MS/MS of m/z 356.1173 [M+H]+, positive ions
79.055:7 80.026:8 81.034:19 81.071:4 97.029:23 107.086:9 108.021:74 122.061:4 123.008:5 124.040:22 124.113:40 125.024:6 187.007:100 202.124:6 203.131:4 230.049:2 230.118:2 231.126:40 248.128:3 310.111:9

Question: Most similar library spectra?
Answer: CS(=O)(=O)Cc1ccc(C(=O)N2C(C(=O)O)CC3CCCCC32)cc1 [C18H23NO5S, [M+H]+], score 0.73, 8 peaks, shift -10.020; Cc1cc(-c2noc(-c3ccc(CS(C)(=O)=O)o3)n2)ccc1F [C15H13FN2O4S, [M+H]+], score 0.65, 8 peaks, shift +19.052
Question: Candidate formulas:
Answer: C16H21NO6S (+3.0 ppm), C10H21ClF3N3O5 (-6.1 ppm), C14H16ClF2N7 (-6.6 ppm), C16H18FNO7 (+9.3 ppm); 82 CHNOPSFCl formulas within 10 ppm
Question: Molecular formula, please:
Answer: C16H21NO6S
Question: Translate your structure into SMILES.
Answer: CS(=O)(=O)Cc1ccc(C(=O)N2C(C(=O)O)CC3CCCCC32)o1
Question: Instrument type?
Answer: Bruker timsTOF Pro 2
Question: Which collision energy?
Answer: 40 eV
Question: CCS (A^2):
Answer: 176.9
